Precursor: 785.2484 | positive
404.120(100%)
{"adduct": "[2M+Na]+", "neutral_mass": "381.1300", "formula": "C18H18F3N3O3", "instrument": "Bruker timsTOF Pro 2", "collision_energy": "20/40/60 eV combined", "ccs": "266.6"}
